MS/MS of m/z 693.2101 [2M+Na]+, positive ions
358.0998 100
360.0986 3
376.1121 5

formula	C16H18FN3O2S
instrument	Bruker timsTOF Pro 2
collision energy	40 eV
ccs	262.8
